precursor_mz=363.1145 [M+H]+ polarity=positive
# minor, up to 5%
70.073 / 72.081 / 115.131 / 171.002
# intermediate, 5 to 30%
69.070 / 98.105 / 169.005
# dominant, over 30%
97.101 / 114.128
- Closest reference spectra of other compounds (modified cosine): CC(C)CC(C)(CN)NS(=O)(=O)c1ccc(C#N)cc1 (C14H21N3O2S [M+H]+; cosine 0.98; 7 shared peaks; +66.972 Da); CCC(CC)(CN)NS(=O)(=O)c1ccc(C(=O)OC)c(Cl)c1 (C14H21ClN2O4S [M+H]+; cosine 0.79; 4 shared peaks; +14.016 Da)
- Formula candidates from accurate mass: C15H23ClN2O4S (+1.4 ppm), C16H16ClFN6O (+3.9 ppm), C18H19FN2O3S (-7.8 ppm); 121 CHNOPSFCl formulas within 10 ppm
- Which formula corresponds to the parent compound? C15H23ClN2O4S
- Annotate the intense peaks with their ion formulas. 169.005 C8H6ClO2+; 114.128 C7H16N+; 97.101 C7H13+; 72.081 C4H10N+
- Detected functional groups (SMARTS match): ester; methoxy; primary amine; sulfonamide; benzene ring; aryl chloride
- Elucidated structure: COC(=O)c1cc(Cl)cc(S(=O)(=O)NC(C)(CN)CC(C)C)c1
- Instrument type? Bruker timsTOF Pro 2
- Energy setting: 40 eV
- Collision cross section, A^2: 189.8
